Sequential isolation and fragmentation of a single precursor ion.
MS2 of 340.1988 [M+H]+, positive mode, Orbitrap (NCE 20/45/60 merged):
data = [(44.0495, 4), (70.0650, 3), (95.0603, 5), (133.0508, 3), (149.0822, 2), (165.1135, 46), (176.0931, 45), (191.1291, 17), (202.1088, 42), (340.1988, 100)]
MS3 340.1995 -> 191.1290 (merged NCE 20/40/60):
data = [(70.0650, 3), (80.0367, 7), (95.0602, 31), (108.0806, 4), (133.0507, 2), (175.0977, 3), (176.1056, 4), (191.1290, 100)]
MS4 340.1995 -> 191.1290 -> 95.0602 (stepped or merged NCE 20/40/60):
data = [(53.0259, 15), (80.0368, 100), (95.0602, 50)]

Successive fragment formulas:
C16H22N9+ -(C6H7N5)-> C10H15N4+
Elemental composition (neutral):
C16H21N9
Deduced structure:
CN(C)c1cc(N2CCN(c3ncnc4c3cnn4C)CC2)ncn1
